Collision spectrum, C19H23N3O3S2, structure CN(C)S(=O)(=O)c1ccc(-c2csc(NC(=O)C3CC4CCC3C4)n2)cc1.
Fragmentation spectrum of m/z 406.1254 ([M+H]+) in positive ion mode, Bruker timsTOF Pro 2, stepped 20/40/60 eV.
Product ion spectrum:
(95.0862 224) = C7H11+
(134.0192 40)
(175.0333 64) = C9H7N2S+
(176.0411 355) = C9H8N2S+
(284.0534 999)
(406.1266 603) = C19H24N3O3S2+
CCS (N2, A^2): 207.9
